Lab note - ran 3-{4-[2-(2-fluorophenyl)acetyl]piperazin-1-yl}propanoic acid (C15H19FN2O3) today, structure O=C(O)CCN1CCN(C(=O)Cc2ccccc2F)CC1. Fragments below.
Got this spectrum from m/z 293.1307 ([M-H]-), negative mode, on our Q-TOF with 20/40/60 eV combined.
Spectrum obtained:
strong (>30%): 157.0985
medium (5-30%): 109.0456 115.0565 135.0254 221.1099 293.1311
weak (<5%): 95.0294 131.0375 144.0438
